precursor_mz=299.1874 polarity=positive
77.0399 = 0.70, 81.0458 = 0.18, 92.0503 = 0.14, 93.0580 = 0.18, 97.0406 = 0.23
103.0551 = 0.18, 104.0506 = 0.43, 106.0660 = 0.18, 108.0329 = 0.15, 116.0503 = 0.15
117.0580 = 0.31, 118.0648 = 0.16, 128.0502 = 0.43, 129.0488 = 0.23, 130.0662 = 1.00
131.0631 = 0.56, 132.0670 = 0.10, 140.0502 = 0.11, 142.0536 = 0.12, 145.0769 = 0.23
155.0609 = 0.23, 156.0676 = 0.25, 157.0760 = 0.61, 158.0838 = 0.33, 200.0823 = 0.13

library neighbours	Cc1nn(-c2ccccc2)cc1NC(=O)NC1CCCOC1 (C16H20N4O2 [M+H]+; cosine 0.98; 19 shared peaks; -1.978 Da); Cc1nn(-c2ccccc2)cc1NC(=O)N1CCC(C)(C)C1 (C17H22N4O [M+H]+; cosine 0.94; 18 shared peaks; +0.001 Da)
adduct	[M+H]+
formula	C17H22N4O
fragments	158.0838 C10H10N2+; 157.0760 C10H9N2+; 156.0676 C10H8N2+; 155.0609 C10H7N2+; 145.0769 C9H9N2+; 128.0502 C9H6N+; 97.0406 C4H5N2O+; 77.0399 C6H5+
smiles	CCC1(NC(=O)Nc2cn(-c3ccccc3)nc2C)CCC1
instrument	Bruker timsTOF Pro 2
collision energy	60 eV
ccs	182.3
